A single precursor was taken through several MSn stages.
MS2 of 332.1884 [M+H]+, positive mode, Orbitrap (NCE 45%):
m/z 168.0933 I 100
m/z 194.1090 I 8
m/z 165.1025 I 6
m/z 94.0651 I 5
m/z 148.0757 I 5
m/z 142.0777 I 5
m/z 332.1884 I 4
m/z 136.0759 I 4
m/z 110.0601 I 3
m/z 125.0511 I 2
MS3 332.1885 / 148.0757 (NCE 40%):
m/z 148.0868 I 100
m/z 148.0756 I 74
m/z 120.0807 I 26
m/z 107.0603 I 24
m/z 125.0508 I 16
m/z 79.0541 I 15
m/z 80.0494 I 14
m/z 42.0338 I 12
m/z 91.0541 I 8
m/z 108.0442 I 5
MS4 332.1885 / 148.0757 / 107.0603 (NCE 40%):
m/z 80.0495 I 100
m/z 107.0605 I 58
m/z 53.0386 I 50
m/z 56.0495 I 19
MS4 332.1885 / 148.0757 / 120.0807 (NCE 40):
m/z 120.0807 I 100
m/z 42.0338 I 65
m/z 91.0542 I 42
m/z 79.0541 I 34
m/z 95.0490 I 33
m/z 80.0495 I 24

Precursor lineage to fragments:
C17H23FN5O+, minus C8H13FN4 gives C9H10NO+, minus CO gives C8H10N+
Formula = C17H22FN5O
Smiles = Cc1nc(C)c(F)c(N2CCN(Cc3ccn(C)c(=O)c3)CC2)n1
Name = 4-{[4-(5-fluoro-2,6-dimethylpyrimidin-4-yl)piperazin-1-yl]methyl}-1-methyl-1,2-dihydropyridin-2-one
